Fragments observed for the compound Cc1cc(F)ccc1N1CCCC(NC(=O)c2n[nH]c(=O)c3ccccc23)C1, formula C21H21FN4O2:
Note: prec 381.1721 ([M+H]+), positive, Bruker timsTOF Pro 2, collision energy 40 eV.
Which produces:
S (> 30 %): 192.119
M (5–30 %): 256.109; 177.095; 164.087; 138.072; 136.056
W (≤ 5 %): 190.103; 173.035
CCS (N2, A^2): 191.1
